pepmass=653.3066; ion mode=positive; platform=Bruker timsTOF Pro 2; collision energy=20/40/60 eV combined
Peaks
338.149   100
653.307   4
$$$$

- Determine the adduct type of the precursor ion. [2M+Na]+
- Top-ranked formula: C17H21N3O3
- Composition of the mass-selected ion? C34H42N6NaO6+
